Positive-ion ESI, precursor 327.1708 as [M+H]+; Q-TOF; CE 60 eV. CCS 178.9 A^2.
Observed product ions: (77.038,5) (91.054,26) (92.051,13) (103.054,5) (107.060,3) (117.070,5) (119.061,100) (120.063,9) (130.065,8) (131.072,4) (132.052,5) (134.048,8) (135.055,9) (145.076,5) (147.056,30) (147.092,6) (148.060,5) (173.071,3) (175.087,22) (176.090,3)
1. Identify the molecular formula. C19H22N2O3
2. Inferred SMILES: CCn1c(=O)n(CC(O)COc2cccc(C)c2)c2ccccc21
3. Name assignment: 1-ethyl-3-[2-hydroxy-3-(3-methylphenoxy)propyl]-2,3-dihydro-1H-1,3-benzodiazol-2-one
